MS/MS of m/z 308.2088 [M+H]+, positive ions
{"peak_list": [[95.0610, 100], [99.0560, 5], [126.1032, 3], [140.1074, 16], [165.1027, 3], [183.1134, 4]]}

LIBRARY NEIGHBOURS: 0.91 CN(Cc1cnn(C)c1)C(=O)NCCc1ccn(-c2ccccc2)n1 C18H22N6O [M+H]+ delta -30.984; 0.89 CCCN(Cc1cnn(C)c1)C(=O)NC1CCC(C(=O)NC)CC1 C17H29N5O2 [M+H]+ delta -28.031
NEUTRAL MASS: 307.2008
FORMULA: C15H25N5O2
FRAGMENTS: 140.1074 C8H14NO+; 99.0560 C4H7N2O+; 95.0610 C5H7N2+
GROUPS: lactam, urea, pyrazole
SMILES: CN(Cc1cnn(C)c1)C(=O)NCCN1CCCCCC1=O
INSTRUMENT: Bruker timsTOF Pro 2
COLLISION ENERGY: 40 eV
CCS: 177.2
